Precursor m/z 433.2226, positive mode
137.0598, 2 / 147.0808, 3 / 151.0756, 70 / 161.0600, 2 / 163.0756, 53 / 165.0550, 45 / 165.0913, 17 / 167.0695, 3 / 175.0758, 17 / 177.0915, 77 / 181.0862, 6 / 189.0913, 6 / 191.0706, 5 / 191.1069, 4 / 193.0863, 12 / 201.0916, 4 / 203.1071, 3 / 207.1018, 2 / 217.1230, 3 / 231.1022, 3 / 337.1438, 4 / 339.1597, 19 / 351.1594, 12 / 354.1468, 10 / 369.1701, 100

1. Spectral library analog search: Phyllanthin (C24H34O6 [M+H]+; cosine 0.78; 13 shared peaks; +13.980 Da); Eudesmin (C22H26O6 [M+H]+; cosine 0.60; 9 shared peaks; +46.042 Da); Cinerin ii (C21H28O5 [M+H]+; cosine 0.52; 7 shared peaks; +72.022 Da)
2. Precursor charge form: [M+H]+
3. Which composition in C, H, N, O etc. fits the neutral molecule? C24H32O7
4. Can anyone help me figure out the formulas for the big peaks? 369.1701 C22H25O5+, 177.0915 C11H13O2+, 165.0550 C9H9O3+, 163.0756 C10H11O2+, 151.0756 C9H11O2+
5. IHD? 9
6. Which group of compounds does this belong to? Dibenzylbutane lignans
7. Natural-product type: Shikimates and Phenylpropanoids / Lignans
8. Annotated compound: Niranthin
9. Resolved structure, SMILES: COCC(Cc1ccc(OC)c(OC)c1)C(COC)Cc1cc(OC)c2c(c1)OCO2
10. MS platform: Orbitrap ID-X
11. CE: NCE 20%
